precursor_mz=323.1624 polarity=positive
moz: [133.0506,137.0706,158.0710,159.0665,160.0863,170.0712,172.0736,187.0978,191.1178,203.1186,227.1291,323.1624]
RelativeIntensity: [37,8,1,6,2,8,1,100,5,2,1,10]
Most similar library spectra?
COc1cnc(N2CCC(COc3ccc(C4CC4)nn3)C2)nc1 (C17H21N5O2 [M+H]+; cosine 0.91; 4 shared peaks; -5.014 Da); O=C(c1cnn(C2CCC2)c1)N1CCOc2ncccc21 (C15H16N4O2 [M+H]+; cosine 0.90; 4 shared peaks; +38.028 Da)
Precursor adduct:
[M+H]+
Formula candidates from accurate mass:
C17H18N6O (+2.8 ppm), C9H19F5N6O (+3.3 ppm), C13H23FN2O6 (+3.4 ppm); 20 CHNOPSFCl formulas within 5 ppm
Assigned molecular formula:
C17H18N6O
Identify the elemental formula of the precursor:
C17H19N6O+
Label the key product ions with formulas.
187.0978 C10H11N4+, 170.0712 C10H8N3+, 159.0665 C8H7N4+, 137.0706 C7H9N2O+, 133.0506 C6H5N4+
Hydrogen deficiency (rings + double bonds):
12
Which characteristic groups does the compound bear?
nitrile; pyrrolidine
Annotated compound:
3-(3-{[(6-cyclopropylpyridazin-3-yl)oxy]methyl}pyrrolidin-1-yl)pyrazine-2-carbonitrile
Please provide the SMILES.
N#Cc1nccnc1N1CCC(COc2ccc(C3CC3)nn2)C1
MS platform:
Orbitrap ID-X
CE:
NCE 30%
